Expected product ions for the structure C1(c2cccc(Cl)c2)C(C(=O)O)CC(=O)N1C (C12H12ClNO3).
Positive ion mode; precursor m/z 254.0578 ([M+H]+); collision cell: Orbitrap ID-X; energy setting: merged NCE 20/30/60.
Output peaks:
• 58.0286 100 (C2H4NO+)
• 254.0576 95 (C12H13ClNO3+)
• 236.0472 89 (C12H11ClNO2+)
• 151.0309 55 (C9H8Cl+)
• 149.0152 49 (C9H6Cl+)
• 116.0619 45 (C9H8+)
• 177.0103 44 (C10H6ClO+)
• 208.0524 28 (C11H11ClNO+)
• 115.0541 26 (C9H7+)
• 210.0680 24 (C11H13ClNO+)
• 154.0418 18 (C8H9ClN+)
• 195.0206 9 (C10H8ClO2+)
